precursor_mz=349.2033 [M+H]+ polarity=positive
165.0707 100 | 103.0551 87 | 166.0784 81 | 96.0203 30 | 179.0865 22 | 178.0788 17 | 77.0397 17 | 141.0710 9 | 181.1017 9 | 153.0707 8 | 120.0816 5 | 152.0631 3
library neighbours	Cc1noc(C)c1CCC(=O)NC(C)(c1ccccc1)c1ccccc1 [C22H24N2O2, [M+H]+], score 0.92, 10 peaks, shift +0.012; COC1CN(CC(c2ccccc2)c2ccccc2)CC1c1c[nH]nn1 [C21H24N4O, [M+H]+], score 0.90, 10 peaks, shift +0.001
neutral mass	348.1950
candidate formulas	C21H24N4O (+2.9 ppm), C17H29FO6 (+3.5 ppm), C16H30FN2O3P (-5.1 ppm), C18H28N4OS (-6.8 ppm), C14H21FN10 (+7.3 ppm); 32 CHNOPSFCl formulas within 10 ppm
formula	C21H24N4O
diagnostic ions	77.0397 = phenyl
smiles	CC(C)(C)n1cnc(C(=O)NCC(c2ccccc2)c2ccccc2)n1
name	1-tert-butyl-N-(2,2-diphenylethyl)-1H-1,2,4-triazole-3-carboxamide
instrument	Bruker timsTOF Pro 2
collision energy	60 eV
ccs	191.2
